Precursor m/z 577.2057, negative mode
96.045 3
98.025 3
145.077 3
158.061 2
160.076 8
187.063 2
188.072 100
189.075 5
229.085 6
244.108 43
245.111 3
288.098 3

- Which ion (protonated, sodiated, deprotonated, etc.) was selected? [2M-H]-
- Which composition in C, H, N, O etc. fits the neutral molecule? C14H15N3O4
- Moieties: carboxylic acid; amide; benzene ring
- Give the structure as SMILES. Cc1noc(CCC(=O)Nc2cccc(CC(=O)O)c2)n1
- Instrument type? Bruker timsTOF Pro 2
- CE: 40 eV
- Collision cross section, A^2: 233.3
